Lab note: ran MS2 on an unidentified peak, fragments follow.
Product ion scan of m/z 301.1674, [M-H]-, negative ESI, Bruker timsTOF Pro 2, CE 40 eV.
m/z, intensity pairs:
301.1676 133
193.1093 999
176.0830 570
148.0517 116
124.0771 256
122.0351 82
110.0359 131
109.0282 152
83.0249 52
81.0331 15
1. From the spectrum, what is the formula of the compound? C16H22N4O2
2. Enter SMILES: O=C(CC1C=CCC1)NC1CCCN(c2ncc[nH]c2=O)C1
